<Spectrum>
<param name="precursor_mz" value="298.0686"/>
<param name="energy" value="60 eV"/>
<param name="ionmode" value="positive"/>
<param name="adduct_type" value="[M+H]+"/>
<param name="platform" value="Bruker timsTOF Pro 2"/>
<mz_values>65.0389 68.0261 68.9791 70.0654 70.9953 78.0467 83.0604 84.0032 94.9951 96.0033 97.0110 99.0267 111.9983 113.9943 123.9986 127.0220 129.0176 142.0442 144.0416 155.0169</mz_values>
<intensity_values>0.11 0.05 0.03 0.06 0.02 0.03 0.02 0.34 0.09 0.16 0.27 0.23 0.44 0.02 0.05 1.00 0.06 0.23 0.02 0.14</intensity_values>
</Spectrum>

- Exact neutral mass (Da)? 297.0606
- Determine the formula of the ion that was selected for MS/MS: C12H16N3O2S2+
- Key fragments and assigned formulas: 127.0220 C6H7OS+, 97.0110 C5H5S+, 84.0032 C4H4S+
- Peak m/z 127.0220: C6H7OS+
- Loss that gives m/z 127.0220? C6H9N3OS
- What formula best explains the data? C12H15N3O2S2
- Rings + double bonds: 7
- Can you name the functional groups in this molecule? ester; methoxy; thioether; thiophene
- SMILES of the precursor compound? CCc1nnc(SCc2ccc(C(=O)OC)s2)n1C
